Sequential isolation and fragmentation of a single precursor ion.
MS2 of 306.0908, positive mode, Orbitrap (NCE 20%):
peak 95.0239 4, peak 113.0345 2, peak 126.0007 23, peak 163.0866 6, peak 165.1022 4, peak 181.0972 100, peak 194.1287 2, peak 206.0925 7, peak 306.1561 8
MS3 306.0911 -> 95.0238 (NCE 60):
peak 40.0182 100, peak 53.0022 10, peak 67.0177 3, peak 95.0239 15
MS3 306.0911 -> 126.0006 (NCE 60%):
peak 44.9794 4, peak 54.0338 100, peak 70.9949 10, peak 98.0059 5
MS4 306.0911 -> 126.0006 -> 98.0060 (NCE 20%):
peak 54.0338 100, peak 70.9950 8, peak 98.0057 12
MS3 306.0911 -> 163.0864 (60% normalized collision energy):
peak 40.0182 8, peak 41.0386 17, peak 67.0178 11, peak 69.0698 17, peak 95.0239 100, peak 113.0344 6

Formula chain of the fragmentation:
C14H16N3O3S+ -(C10H13NO2S)-> C4H3N2O+
C14H16N3O3S+ -(C9H12N2O2)-> C5H4NOS+ -(CO)-> C4H4NS+
C14H16N3O3S+ -(C5H5NO2S)-> C9H11N2O+
ADDUCT	[M+H]+
FORMULA	C14H15N3O3S
NAME	5-(1-cyclopentyl-1H-pyrazole-3-amido)thiophene-3-carboxylic acid
SMILES	O=C(O)c1csc(NC(=O)c2ccn(C3CCCC3)n2)c1
